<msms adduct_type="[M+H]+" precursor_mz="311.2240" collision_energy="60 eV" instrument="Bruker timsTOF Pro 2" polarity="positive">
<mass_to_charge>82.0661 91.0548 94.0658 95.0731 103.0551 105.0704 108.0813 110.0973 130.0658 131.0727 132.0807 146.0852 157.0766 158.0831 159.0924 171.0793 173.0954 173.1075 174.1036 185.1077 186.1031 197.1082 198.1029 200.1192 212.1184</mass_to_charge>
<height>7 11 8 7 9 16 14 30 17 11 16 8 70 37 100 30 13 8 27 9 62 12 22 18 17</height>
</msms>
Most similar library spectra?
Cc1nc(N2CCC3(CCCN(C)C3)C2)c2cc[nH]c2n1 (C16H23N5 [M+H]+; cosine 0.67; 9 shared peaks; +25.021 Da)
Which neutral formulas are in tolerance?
C19H26N4 (+3.1 ppm), C9H24F2N10 (+4.4 ppm), C15H32ClFN2O (-6.4 ppm), C16H32F2OS (+8.2 ppm); 12 CHNOPSFCl formulas within 10 ppm
Assigned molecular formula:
C19H26N4
Give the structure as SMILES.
Cc1cc2ncnc(N3CCCC4CN(C)CCC43)c2cc1C
